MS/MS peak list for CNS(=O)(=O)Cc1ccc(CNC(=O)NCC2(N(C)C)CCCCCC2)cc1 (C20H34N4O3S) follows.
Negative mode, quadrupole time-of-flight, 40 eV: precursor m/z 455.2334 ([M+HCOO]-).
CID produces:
strong (>30%): 93.997 [CH4NO2S-] 118.067 [C8H8N-] 314.223 [C19H28N3O-]
weak (<5%): 64.970 [HO2S-] 92.989 [CH3NO2S-] 132.082 [C9H10N-]
Collision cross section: 206.9
